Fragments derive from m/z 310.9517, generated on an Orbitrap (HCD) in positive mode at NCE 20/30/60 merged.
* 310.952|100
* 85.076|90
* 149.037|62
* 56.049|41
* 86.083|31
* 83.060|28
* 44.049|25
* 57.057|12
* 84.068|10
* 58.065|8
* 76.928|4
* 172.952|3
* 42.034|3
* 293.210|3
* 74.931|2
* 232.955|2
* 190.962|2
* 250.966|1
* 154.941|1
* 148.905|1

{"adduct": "[M+H]+", "formula": "C8H11BrN2O2S2", "precursor_ion": "C8H12BrN2O2S2+", "fragments": "149.037 C4H9N2O2S+; 86.083 C4H10N2+; 85.076 C4H9N2+; 84.068 C4H8N2+; 83.060 C4H7N2+; 57.057 C3H7N+; 56.049 C3H6N+; 44.049 C2H6N+", "smiles": "C1CN(S(=O)(=O)c2ccc(Br)s2)CCN1"}
